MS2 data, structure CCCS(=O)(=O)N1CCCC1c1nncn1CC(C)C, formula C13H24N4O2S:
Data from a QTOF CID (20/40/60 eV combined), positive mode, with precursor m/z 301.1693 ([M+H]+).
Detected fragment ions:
70.0669	99
126.1036	189
176.0751	742
232.1123	36
245.1077	144
301.1701	999
